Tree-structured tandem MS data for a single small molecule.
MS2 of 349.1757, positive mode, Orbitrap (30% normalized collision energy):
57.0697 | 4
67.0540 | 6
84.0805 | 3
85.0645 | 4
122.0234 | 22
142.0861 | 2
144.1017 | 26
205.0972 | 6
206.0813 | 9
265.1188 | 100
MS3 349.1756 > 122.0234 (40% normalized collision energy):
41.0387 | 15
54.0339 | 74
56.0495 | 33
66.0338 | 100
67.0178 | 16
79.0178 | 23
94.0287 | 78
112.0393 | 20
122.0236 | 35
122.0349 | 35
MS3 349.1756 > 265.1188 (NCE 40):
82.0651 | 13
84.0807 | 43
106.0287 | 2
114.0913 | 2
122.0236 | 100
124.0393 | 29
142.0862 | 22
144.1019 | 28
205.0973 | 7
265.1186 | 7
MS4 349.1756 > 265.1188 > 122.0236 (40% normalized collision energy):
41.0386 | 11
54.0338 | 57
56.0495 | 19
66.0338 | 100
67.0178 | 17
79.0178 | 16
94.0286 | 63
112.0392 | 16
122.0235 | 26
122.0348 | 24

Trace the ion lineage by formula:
C18H25N2O5+ -(C12H21NO3)-> C6H4NO2+
C18H25N2O5+ -(C5H8O)-> C13H17N2O4+ -(C7H13NO2)-> C6H4NO2+
1. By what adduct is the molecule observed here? [M+H]+
2. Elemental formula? C18H24N2O5
3. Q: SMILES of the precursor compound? COC(=O)C1CCCCN1C(=O)c1ccc(OC2CCOCC2)nc1
4. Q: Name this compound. methyl 1-[6-(oxan-4-yloxy)pyridine-3-carbonyl]piperidine-2-carboxylate
